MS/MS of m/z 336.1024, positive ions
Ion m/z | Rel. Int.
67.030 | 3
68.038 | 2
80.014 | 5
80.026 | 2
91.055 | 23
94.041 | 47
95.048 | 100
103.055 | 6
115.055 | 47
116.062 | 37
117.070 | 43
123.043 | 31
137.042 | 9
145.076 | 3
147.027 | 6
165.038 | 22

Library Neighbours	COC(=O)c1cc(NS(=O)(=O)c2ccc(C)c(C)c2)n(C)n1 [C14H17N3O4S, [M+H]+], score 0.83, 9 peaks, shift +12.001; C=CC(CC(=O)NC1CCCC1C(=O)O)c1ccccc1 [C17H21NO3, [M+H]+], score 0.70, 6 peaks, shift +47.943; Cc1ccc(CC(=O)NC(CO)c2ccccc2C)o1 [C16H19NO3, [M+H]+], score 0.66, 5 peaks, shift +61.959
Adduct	[M+H]+
Neutral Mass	335.0940
Formula	C15H17N3O4S
Fragments	117.070 C9H9+; 116.062 C9H8+; 115.055 C9H7+; 94.041 C4H4N3+; 91.055 C7H7+
Smiles	S(=O)(=O)(Nc1cc(C(=O)OC)nn1C)c1ccc2c(c1)CCC2
Instrument	Bruker timsTOF Pro 2
Collision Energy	60 eV
Ccs	180.0
